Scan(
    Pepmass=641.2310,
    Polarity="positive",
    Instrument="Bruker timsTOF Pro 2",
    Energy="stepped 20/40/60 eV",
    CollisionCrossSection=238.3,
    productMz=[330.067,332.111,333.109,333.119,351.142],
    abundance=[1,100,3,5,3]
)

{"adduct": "[2M+Na]+", "formula": "C15H19NO6", "rdbe": "7"}
